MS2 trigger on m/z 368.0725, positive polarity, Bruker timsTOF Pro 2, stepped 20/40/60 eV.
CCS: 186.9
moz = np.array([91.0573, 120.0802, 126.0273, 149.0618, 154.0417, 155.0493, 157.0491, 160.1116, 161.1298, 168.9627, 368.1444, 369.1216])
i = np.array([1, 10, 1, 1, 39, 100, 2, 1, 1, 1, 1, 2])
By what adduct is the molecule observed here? [M+H]+. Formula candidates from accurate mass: C17H18ClNO4S (+2.0 ppm), C16H13N7S2 (-5.9 ppm), C10H17N5O6S2 (+8.7 ppm); 138 CHNOPSFCl formulas within 10 ppm. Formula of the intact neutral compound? C17H18ClNO4S. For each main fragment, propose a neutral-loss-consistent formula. 154.0417 C8H9ClN+; 120.0802 C8H10N+. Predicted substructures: ester, methoxy, aniline nitrogen, sulfonamide, benzene ring, aryl chloride. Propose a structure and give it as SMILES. COC(=O)Cc1cccc(S(=O)(=O)N(C)c2ccc(C)c(Cl)c2)c1.
